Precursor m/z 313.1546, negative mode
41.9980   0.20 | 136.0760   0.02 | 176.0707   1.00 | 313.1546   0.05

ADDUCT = [M-H]-
FORMULA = C18H22N2O3
GROUPS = alcohol, urea, benzene ring
NAME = 1-(4-ethoxyphenyl)-3-(2-hydroxy-2-phenylpropyl)urea
SMILES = CCOc1ccc(NC(=O)NCC(C)(O)c2ccccc2)cc1
INSTRUMENT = Orbitrap ID-X
COLLISION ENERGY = 15% (normalized)
